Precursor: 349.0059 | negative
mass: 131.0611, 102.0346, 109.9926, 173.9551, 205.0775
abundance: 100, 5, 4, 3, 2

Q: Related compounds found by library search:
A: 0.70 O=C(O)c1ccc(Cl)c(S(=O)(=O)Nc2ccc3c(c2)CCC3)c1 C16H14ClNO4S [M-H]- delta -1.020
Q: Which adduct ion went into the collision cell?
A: [M-H]-
Q: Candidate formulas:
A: C15H11ClN2O4S (+1.1 ppm), C9H3F5N8S (+2.9 ppm), C15H8ClFN2O5 (+7.4 ppm); 144 CHNOPSFCl formulas within 10 ppm
Q: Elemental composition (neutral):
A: C15H11ClN2O4S
Q: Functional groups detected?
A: carboxylic acid, aniline nitrogen, nitrile, sulfonamide, benzene ring, aryl chloride
Q: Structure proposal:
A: O=S(=O)(c1cc(C(=O)O)ccc1Cl)N(C)c1cccc(C#N)c1
Q: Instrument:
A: Bruker timsTOF Pro 2
Q: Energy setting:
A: 40 eV
Q: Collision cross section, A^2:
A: 249.5
